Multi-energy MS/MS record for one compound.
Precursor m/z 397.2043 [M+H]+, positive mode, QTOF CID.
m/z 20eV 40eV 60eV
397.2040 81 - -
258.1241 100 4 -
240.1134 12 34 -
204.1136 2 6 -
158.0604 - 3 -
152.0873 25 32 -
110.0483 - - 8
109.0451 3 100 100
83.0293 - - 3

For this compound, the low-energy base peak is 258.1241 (C14H16N3O2+) and the high-energy base peak is 109.0451 (C7H6F+).
Molecular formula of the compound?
C22H25FN4O2
SMILES:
Cc1c(NC(=O)CCN(C)Cc2ccc(F)cc2)c(=O)n(-c2ccccc2)n1C
